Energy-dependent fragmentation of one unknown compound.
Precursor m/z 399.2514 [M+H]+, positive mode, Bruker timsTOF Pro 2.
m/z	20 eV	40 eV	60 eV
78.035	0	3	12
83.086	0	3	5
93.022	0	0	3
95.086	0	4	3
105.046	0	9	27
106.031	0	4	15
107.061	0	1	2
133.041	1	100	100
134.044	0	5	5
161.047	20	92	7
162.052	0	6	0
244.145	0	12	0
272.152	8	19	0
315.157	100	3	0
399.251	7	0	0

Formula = C21H30N6O2
Smiles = n1(C)nnc2cc(C(=O)N3CCCCCC(NC(=O)C(C)(C)C(=C)C)C3)cnc21
